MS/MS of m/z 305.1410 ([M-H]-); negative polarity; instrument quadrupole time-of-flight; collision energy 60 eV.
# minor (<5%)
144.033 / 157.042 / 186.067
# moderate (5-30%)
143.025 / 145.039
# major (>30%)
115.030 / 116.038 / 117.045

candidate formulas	C10H20ClFN8 (-0.2 ppm), C18H18N4O (+0.7 ppm), C15H27FOS2 (-1.5 ppm), C15H24F2O2S (+5.8 ppm); 27 CHNOPSFCl formulas within 10 ppm
formula	C18H18N4O
precursor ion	C18H17N4O-
smiles	O=C(c1c[nH]c2ncccc12)N1CCN(c2ccccc2)CC1
